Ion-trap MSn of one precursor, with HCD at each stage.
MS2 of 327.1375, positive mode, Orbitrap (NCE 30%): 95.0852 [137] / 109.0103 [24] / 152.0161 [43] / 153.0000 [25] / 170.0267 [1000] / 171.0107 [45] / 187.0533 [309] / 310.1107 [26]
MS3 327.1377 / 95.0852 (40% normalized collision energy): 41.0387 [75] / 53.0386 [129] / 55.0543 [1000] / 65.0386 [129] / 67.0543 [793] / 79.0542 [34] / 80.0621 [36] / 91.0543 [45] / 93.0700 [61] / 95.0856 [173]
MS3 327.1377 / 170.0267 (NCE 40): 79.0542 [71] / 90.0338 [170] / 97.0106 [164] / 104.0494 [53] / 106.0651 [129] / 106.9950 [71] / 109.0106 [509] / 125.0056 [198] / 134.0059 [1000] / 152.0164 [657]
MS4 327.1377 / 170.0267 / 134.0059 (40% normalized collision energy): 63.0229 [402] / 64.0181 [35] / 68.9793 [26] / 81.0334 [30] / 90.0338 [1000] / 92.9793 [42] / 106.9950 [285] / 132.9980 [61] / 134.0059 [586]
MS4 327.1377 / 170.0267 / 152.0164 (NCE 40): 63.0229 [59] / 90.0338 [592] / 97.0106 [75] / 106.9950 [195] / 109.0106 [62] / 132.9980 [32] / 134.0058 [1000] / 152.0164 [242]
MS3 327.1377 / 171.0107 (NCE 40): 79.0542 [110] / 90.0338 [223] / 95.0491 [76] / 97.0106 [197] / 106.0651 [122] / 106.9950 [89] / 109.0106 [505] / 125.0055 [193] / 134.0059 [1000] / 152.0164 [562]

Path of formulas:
C15H23N2O4S+, minus C8H12N2O4S gives C7H11+
C15H23N2O4S+, minus C8H15NO2 gives C7H8NO2S+, minus H4O2 gives C7H4NS+
C15H23N2O4S+, minus C8H15NO2 gives C7H8NO2S+, minus H2O gives C7H6NOS+
Which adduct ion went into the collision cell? [M+H]+
What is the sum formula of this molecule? C15H22N2O4S
Propose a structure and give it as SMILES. NS(=O)(=O)c1ccccc1CNC(=O)C(O)C1CCCCC1
